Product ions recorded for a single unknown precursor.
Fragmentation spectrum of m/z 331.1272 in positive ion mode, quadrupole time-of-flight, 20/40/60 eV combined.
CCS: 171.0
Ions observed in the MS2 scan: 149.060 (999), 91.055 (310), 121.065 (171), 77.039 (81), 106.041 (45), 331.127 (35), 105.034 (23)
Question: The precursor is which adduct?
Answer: [M+H]+
Question: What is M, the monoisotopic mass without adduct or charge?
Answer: 330.1191
Question: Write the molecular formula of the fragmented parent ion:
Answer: C15H18F3N2O3+
Question: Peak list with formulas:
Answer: 106.041 C7H6O+, 91.055 C7H7+, 77.039 C6H5+
Question: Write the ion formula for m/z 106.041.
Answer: C7H6O+
Question: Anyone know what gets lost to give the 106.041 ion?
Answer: C8H12F3N2O2
Question: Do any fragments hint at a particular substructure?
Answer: 105.034 = benzoyl, 77.039 = phenyl
Question: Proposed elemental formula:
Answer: C15H17F3N2O3
Question: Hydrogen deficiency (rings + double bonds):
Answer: 7
Question: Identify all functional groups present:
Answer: amide, methoxy, benzene ring, pyrrolidine, trifluoromethyl
Question: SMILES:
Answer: FC(F)(F)C1CN(C(=O)c2ccc(C)c(OC)c2)CC1C(N)=O
